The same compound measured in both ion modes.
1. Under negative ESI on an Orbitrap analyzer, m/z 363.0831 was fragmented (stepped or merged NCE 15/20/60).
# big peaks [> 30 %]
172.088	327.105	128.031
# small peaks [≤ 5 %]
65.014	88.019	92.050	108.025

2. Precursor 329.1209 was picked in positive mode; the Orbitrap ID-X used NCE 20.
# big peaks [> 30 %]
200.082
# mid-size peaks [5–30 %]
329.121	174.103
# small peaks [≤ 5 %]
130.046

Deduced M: 328.1137 from 363.0831 as [M+Cl]-, 328.1136 from 329.1209 as [M+H]+.
Q: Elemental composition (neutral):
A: C17H14F2N4O
Q: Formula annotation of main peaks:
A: from the [M+Cl]- precursor, 327.105 C17H13F2N4O-, 172.088 C10H10N3-, 128.031 C6H4F2N-
Q: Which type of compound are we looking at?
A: Azoles / Pyrazoles
Q: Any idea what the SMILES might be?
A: Cc1cc(NC(=O)Nc2ccc(F)c(F)c2)n(-c2ccccc2)n1
